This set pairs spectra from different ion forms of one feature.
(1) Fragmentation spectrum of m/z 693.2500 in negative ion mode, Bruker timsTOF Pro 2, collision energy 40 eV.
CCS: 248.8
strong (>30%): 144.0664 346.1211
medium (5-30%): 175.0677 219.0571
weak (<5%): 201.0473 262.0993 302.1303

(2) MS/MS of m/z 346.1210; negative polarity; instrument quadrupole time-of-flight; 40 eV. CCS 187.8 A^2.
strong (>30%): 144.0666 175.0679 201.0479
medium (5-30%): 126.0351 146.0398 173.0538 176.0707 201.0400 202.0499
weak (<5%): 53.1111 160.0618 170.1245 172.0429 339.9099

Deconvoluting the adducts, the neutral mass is 347.1286 from 693.2500 as [2M-H]-, 347.1283 from 346.1210 as [M-H]-.
- Best-fit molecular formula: C17H18FN3O4
- Major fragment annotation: from the [2M-H]- precursor, 346.1211 C17H17FN3O4-; 175.0677 C10H8FN2-; 144.0664 C6H10NO3-
- Identify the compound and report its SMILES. O=C(O)CC1CN(C(=O)Cc2ccn(-c3ccc(F)cc3)n2)CCO1
